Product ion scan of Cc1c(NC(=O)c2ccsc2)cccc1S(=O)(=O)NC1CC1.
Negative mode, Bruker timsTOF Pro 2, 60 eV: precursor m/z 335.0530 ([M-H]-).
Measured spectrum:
|m/z|intensidad|asignación|
|---:|---:|---:|
|82.997|100|C4H3S-|
|104.051|90|C7H6N-|
|126.002|30|C5H4NOS-|
|103.042|25||
|132.046|23|C8H6NO-|
|131.038|23|C8H5NO-|
|197.030|18||
|215.040|17|C12H9NOS-|
|214.035|7|C12H8NOS-|
